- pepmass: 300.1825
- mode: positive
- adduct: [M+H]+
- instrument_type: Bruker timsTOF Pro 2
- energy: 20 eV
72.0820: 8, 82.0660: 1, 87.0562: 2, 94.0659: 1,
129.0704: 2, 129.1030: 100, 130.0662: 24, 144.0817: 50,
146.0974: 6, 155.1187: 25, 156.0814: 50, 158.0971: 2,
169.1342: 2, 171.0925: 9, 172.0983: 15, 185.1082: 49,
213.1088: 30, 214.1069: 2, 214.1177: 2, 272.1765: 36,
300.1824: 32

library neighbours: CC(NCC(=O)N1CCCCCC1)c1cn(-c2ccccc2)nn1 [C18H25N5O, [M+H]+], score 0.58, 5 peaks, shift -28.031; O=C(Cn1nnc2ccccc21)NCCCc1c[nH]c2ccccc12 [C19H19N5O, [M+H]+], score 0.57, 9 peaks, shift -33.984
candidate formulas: C16H21N5O (+2.0 ppm), C14H26N3O2P (-3.5 ppm), C15H25NO5 (+6.5 ppm); 17 CHNOPSFCl formulas within 10 ppm
formula: C16H21N5O
smiles: CC(C)NC(=O)CN1CCc2c(nnn2-c2ccccc2)C1
